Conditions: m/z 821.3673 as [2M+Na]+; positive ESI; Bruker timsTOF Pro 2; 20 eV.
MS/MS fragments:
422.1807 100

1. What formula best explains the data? C20H25N5O4
